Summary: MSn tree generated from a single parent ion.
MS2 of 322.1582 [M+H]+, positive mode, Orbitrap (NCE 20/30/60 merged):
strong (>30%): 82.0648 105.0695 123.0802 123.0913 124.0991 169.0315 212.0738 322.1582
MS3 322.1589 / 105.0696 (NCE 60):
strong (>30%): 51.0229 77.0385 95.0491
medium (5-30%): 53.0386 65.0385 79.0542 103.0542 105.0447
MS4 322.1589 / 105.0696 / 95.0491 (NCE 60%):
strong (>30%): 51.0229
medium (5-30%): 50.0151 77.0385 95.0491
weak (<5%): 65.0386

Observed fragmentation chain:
C16H24N3O2S+, minus C8H15N3O2S gives C8H9+
Question: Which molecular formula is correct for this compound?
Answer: C16H23N3O2S
Question: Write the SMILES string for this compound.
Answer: Cc1ccc(C)c(S(=O)(=O)N(C)Cc2c(C)nn(C)c2C)c1
Question: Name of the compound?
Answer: N,2,5-trimethyl-N-[(1,3,5-trimethyl-1H-pyrazol-4-yl)methyl]benzenesulfonamide
